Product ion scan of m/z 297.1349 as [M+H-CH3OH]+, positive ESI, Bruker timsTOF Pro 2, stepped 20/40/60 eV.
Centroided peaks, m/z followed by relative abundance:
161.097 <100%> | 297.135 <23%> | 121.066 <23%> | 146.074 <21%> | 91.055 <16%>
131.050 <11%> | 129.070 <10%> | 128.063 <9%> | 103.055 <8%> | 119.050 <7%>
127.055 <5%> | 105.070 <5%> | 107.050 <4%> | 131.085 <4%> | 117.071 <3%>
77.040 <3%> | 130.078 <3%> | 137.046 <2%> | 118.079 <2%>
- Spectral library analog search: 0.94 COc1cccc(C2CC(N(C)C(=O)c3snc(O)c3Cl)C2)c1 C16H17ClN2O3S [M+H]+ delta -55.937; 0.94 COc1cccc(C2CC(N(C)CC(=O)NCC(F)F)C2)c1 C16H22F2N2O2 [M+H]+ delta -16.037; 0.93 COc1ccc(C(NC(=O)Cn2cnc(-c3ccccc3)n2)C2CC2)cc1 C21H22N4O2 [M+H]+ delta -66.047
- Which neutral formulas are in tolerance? C17H20N4O3 (+0.9 ppm), C10H25FN6OS2 (+7.0 ppm), C10H25N4O6P (+8.1 ppm), C14H30ClO4P (-9.7 ppm); 45 CHNOPSFCl formulas within 10 ppm
- what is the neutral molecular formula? C17H20N4O3
- Assign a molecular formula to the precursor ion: C16H17N4O2+
- Assign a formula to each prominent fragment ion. 161.097 C11H13O+; 131.050 C9H7O+; 129.070 C10H9+; 121.066 C8H9O+; 91.055 C7H7+
- List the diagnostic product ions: 91.055 = benzyl/tropylium
- Structural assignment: COc1ccc(C(NC(=O)Nc2cncnc2OC)C2CC2)cc1
